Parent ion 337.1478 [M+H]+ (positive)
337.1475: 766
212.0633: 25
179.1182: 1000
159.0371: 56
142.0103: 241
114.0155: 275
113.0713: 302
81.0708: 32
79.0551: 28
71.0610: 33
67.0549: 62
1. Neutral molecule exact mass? 336.1398
2. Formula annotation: C16H18F2N4O2
3. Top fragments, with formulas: 179.1182 C10H15N2O+, 142.0103 C6H2F2NO+, 114.0155 C5H2F2N+, 113.0713 C5H9N2O+, 67.0549 C5H7+
4. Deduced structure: CCc1nnc(CC2CCC(NC(=O)c3ncc(F)cc3F)C2)o1
5. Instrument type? Bruker timsTOF Pro 2
6. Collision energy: stepped 20/40/60 eV
7. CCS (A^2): 175.5
